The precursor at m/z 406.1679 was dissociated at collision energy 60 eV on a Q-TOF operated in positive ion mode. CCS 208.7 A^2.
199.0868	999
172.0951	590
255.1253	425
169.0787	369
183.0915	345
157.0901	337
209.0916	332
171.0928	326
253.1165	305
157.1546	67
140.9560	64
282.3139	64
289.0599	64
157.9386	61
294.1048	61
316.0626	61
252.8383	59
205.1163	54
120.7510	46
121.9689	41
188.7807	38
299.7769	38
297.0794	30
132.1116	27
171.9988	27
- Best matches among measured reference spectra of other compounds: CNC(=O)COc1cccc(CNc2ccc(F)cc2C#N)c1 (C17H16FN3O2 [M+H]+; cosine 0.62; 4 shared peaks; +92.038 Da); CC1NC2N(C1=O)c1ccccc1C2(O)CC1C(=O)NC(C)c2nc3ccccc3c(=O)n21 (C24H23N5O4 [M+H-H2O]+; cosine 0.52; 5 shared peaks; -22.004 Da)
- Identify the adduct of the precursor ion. [M+H]+
- Give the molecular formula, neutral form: C22H20FN5O2
- functional_groups: amide; nitrile; benzene ring; pyrazole; aryl fluoride
- Resolved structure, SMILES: c1c(C(=O)Nc2ccc(F)c(C(N)=O)c2)c(-c2ccc(C)c(C)c2)nn1CCC#N
